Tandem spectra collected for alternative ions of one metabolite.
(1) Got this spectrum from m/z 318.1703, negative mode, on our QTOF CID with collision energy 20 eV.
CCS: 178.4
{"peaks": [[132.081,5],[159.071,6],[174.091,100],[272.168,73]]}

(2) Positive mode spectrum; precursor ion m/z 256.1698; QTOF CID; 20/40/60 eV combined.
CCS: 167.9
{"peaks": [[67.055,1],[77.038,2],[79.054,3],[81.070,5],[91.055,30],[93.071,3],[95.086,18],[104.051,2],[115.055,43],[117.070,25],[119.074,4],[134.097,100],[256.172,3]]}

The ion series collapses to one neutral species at 273.1721 from 318.1703 as [M+HCOO]-; 273.1731 from 256.1698 as [M+H-H2O]+.
Provide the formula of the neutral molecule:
C17H23NO2
Determine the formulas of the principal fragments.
from the [M+HCOO]- precursor, 272.168 C17H22NO2-, 174.091 C11H12NO-, 159.071 C10H9NO-, 132.081 C9H10N-
What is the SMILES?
O=C(CC1(O)CCCCC1)NC1(c2ccccc2)CC1
